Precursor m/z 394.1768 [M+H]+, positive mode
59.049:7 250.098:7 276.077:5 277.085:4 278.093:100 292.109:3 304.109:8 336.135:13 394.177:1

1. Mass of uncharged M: 393.1689
2. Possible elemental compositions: C10H26F2N7O5P (-1.5 ppm), C22H23N3O4 (+1.7 ppm), C14H24F5N3O4 (+2.1 ppm), C14H27F4N3O3S (-3.6 ppm); 46 CHNOPSFCl formulas within 5 ppm
3. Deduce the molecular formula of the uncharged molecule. C22H23N3O4
4. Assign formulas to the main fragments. 336.135 C19H18N3O3+; 304.109 C18H14N3O2+; 278.093 C16H12N3O2+
5. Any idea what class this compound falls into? Organoheterocyclic compounds > Diazanaphthalenes > Benzodiazines
6. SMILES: c1(OCCOC)cc2ncnc(Nc3cccc(C#C)c3)c2cc1OCCOC
7. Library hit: Erlotinib
8. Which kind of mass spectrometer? Orbitrap ID-X
9. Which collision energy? NCE 45%
